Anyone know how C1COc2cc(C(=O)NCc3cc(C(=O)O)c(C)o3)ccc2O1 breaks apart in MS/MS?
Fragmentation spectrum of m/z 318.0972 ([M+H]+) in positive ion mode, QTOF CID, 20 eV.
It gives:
139.040	100
163.040	90
180.066	22
192.066	8
121.029	5
137.060	2
Collision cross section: 178.7
